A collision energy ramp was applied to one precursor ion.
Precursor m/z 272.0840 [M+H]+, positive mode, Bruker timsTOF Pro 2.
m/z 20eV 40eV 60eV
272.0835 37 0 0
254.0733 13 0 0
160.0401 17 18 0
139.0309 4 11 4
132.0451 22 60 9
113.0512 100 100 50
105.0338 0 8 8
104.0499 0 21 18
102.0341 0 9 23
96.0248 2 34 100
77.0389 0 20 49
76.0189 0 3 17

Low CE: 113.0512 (C5H6FN2+) most intense. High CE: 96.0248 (C5H3FN+) most intense.
List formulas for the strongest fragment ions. 254.0733 C14H9FN3O+, 160.0401 C9H6NO2+, 139.0309 C6H4FN2O+, 113.0512 C5H6FN2+, 104.0499 C7H6N+, 102.0341 C7H4N+, 96.0248 C5H3FN+, 77.0389 C6H5+
What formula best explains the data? C14H10FN3O2
Translate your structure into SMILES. O=C(Cc1noc2ccccc12)Nc1ccc(F)cn1
